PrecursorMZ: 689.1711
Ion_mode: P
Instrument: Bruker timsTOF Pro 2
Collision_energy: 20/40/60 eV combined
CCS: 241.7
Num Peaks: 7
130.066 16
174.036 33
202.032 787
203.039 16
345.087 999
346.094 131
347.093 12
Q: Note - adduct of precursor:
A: [2M+H]+
Q: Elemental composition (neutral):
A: C15H15F3N2O2S
Q: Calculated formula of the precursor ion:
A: C30H31F6N4O4S2+
Q: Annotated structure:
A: Cc1nc(-c2cccc(C(=O)NCCC(O)C(F)(F)F)c2)cs1
Q: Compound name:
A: 3-(2-methyl-1,3-thiazol-4-yl)-N-(4,4,4-trifluoro-3-hydroxybutyl)benzamide
